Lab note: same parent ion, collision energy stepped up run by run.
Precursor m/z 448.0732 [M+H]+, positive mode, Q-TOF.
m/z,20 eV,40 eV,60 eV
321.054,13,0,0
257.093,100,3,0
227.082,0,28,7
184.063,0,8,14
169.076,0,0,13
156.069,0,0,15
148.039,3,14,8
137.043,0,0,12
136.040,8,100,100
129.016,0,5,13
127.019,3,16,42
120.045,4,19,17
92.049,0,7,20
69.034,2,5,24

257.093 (C14H13N2O3+) is most intense at low collision energy but is overtaken by 136.040 (C7H6NO2+) at high collision energy.
Assigned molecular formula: C20H18ClN3O5S. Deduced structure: COc1ccc(NC(=O)c2cc(C3CC3)on2)cc1S(=O)(=O)Nc1ccccc1Cl.
